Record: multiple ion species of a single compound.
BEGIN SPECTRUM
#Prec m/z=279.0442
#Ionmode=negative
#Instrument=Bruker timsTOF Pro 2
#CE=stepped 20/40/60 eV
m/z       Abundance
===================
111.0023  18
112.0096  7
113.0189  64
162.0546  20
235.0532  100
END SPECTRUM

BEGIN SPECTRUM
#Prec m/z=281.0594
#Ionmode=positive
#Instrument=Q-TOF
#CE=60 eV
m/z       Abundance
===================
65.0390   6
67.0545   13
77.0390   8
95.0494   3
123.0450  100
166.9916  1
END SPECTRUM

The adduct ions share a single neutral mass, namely 280.0515 from 279.0442 as [M-H]-, 280.0521 from 281.0594 as [M+H]+.
Formula	C12H12N2O4S
Fragments	from the [M+H]+ precursor, 123.0450 C7H7O2+, 77.0390 C6H5+, 67.0545 C5H7+, 65.0390 C5H5+
Smiles	Cc1cc(C)c(C(=O)NCc2nc(C(=O)O)cs2)o1
Name	2-{[(3,5-dimethylfuran-2-yl)formamido]methyl}-1,3-thiazole-4-carboxylic acid
